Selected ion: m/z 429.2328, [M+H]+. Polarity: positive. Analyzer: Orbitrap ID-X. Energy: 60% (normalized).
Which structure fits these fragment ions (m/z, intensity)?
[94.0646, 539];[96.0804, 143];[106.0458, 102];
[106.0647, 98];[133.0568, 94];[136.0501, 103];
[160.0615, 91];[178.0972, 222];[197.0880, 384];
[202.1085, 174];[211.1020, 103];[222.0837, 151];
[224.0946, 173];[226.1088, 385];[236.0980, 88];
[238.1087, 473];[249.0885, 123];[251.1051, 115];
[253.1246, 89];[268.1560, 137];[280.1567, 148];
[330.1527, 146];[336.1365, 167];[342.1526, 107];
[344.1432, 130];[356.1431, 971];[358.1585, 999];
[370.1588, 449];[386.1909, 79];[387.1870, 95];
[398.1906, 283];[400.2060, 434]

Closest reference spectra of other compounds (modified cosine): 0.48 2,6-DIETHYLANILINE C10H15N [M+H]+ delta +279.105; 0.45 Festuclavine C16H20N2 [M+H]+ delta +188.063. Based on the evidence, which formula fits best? C21H26F2N8. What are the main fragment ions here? 400.2060 C20H24F2N7+; 370.1588 C18H18F2N7+; 358.1585 C17H18F2N7+; 356.1431 C17H16F2N7+; 238.1087 C13H12N5+. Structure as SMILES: CC(C)n1ncc2cnc(Nc3cc(C4CCNC4)nc(N4CCC(F)(F)C4)n3)cc21.
